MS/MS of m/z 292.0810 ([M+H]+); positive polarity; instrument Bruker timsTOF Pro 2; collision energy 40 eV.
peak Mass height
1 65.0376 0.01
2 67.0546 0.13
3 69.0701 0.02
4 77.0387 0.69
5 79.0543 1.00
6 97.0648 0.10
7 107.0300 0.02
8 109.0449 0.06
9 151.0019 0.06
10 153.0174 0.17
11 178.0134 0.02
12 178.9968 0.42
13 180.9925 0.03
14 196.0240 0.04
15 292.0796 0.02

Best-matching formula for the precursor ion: C15H15FNO2S+. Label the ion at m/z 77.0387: C6H5+. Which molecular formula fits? C15H14FNO2S. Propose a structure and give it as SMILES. O=C(NC1CC2CCC1O2)c1cc2cc(F)ccc2s1.
